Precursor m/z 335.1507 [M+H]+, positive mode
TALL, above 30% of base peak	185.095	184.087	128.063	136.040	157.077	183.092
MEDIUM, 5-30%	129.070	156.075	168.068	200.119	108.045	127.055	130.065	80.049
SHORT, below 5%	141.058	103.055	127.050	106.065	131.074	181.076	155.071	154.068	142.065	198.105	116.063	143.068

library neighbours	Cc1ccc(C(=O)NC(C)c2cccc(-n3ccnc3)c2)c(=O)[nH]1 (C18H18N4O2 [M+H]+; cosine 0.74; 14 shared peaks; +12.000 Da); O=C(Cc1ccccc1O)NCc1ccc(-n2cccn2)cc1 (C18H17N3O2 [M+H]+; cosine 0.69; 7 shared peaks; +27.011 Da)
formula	C19H18N4O2
smiles	Cc1ccc(C(=O)NC(C)c2ccc(-c3cncnc3)cc2)c(=O)[nH]1
instrument	Bruker timsTOF Pro 2
collision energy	60 eV
ccs	195.9
